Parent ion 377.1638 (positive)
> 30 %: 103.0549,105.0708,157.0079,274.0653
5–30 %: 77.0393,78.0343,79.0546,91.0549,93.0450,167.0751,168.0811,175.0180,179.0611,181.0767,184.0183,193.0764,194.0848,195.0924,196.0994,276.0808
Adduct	[M+H]+
Candidate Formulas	C17H26ClFN2O4 (0.0 ppm), C18H24N4O3S (-1.0 ppm), C16H18F2N8O (-1.7 ppm), C15H30F2O4S2 (+3.1 ppm); 101 CHNOPSFCl formulas within 10 ppm
Formula	C18H24N4O3S
Diagnostic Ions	91.0549 = benzyl/tropylium, 77.0393 = phenyl
Rdbe	9
Groups	alcohol, tertiary amine, sulfonamide, benzene ring, pyridine, piperidine
Smiles	NS(=O)(=O)c1ccc(NCc2ccccc2CN2CCC(O)CC2)nc1
Instrument	Bruker timsTOF Pro 2
Collision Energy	60 eV
Ccs	187.5
